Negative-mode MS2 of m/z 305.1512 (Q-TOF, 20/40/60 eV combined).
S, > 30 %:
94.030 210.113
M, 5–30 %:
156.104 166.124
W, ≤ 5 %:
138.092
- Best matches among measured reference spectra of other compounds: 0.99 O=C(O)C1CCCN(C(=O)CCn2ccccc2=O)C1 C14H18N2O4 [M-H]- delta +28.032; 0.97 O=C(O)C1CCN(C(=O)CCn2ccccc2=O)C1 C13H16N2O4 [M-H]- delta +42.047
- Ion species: [M-H]-
- Monoisotopic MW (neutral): 306.1580
- Which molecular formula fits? C16H22N2O4
- Functional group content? carboxylic acid; amide; pyridine; piperidine
- Annotated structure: O=C(O)CCC1CCCCN1C(=O)CCn1ccccc1=O
